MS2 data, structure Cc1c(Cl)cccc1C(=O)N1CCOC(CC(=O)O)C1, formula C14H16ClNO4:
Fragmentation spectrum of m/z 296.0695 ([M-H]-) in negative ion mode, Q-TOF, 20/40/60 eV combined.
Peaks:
           idx    Product m/z          Abund     assignment
             1       125.0155            9.3        C7H6Cl-
             2       169.0065          100.0
             3       212.0499            6.1   C10H11ClNO2-
             4       296.0702           12.9   C14H15ClNO4-
CCS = 177.2
